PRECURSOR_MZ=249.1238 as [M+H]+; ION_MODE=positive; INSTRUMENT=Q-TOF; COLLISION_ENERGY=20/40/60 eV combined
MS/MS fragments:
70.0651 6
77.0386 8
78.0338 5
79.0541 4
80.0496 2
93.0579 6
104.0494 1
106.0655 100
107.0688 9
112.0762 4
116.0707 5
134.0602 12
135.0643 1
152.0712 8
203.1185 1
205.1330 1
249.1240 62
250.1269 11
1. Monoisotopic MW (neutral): 248.1161
2. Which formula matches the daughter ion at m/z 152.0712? C8H10NO2+
3. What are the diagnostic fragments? 70.0651 = pyrrolinium (proline/pyrrolidine immonium)
4. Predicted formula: C13H16N2O3
5. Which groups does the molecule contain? carboxylic acid; amide; pyridine; pyrrolidine
6. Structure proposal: O=C(O)C1CCCN1C(=O)CCc1ccncc1
